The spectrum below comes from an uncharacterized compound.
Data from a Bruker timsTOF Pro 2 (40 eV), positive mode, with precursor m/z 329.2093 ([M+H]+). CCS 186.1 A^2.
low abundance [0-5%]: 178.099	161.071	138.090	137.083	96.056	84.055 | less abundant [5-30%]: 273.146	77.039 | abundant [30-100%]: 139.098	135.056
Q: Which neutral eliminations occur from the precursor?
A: C4H8 (butene) to 273.146
Q: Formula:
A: C17H24N6O
Q: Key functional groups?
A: amide, pyrazole
Q: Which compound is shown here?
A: 1-tert-butyl-3-cyclopropyl-5-{3-methyl-5H,6H,7H,8H-[1,2,4]triazolo[4,3-a]pyrazine-7-carbonyl}-1H-pyrazole
Q: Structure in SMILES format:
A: Cc1nnc2n1CCN(C(=O)c1cc(C3CC3)nn1C(C)(C)C)C2
